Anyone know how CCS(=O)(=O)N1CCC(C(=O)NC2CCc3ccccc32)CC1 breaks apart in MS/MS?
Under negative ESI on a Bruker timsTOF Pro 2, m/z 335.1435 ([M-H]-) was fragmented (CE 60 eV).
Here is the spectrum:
Strong: 79.9814 [H2NO2S-], 108.0132 [C2H6NO2S-], 115.0546 [C9H7-], 115.0591
Medium: 98.0604 [C5H8NO-], 125.0729 [C6H9N2O-]
Weak: 201.0149
